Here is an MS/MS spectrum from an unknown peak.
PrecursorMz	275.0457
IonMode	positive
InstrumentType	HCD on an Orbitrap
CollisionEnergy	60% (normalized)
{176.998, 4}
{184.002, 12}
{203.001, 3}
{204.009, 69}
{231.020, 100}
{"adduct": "[M+H]+", "neutral_mass": "274.0388", "precursor_ion": "C11H10F3N2OS+", "fragments": "231.020 C9H6F3N2S+; 204.009 C8H5F3NS+; 184.002 C8H4F2NS+", "formula": "C11H9F3N2OS", "rdbe": "7", "smiles": "OC1CN(c2nc3cc(C(F)(F)F)ccc3s2)C1"}
